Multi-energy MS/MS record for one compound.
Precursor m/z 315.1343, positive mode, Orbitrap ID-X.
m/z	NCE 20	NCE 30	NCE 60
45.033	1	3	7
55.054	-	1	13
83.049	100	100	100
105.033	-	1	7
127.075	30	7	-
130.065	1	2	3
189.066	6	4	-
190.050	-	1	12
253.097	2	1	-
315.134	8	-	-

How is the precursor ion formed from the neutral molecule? [M+H]+
What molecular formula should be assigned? C17H18N2O4
Q: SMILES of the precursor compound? O=C(c1cc(-c2ccccc2)on1)N1CCC2(CC1)OCCO2
